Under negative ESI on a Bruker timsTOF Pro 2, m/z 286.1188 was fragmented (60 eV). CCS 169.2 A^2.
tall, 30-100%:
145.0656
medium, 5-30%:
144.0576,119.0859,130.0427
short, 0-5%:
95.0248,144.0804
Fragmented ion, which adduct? [M-H]-
Monoisotopic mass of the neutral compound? 287.1270
So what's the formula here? C15H17N3O3
Precursor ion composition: C15H16N3O3-
Identify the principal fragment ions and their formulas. 145.0656 C10H9O-, 119.0859 C9H11-, 95.0248 C4H3N2O-
RDBE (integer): 9
Any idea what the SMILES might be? Cc1cc(C)cc(CC(=O)Nc2cnn(CC(=O)O)c2)c1
Library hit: 2-{4-[2-(3,5-dimethylphenyl)acetamido]-1H-pyrazol-1-yl}acetic acid
